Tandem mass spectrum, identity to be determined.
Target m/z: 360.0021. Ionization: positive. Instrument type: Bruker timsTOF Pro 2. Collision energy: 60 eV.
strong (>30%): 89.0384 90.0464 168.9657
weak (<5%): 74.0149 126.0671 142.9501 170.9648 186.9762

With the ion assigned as [M+H]+, the free molecule has mass 360.0021 - 1.0073 = 358.9948.
Elemental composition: C12H14BrN3O3S, +2.5 ppm, RDBE 7.
Sub-formulas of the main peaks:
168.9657 C7H6Br+, loss of C5H9N3O3S
90.0464 C7H6+, loss of C5H9BrN3O3S
89.0384 C7H5+, loss of C5H10BrN3O3S
Interpreted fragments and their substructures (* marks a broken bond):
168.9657 *c1cc(Br)ccc1C
90.0464 *c1ccc(C)c(*)c1
89.0384 *c1ccc(C)c(*)c1
Taken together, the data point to 5-bromo-N,2-dimethyl-N-[(3-methyl-1,2,4-oxadiazol-5-yl)methyl]benzene-1-sulfonamide (C12H14BrN3O3S; Cc1noc(CN(C)S(=O)(=O)c2cc(Br)ccc2C)n1).
